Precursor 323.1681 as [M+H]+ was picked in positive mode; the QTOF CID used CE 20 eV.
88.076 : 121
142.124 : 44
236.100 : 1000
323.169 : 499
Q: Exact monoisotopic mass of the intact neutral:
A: 322.1605
Q: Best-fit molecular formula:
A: C16H20F2N4O
Q: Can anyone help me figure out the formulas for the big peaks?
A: 236.100 C12H12F2N3+; 142.124 C8H16NO+; 88.076 C4H10NO+
Q: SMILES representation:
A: CC(C)(CNc1cnc2cc(F)c(F)cc2n1)N1CCOCC1
